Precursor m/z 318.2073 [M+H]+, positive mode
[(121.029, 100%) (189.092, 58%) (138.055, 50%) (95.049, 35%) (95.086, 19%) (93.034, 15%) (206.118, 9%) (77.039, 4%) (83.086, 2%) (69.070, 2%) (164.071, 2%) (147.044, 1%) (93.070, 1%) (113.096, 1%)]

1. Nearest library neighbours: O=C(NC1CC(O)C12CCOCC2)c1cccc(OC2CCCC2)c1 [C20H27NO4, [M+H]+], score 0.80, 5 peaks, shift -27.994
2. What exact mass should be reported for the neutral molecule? 317.1991
3. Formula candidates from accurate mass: C12H27N7OS (+0.8 ppm), C19H27NO3 (+2.9 ppm), C14H27F4NO2 (+7.0 ppm), C12H24FN7O2 (+7.8 ppm); 12 CHNOPSFCl formulas within 10 ppm
4. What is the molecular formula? C19H27NO3
5. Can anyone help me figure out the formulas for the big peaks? 189.092 C12H13O2+, 138.055 C7H8NO2+, 121.029 C7H5O2+
6. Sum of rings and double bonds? 7
7. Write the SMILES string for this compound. CC1(C)CC(NC(=O)c2cccc(OC3CCCC3)c2)CCO1
8. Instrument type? Bruker timsTOF Pro 2
9. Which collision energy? 40 eV
10. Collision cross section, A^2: 185.6
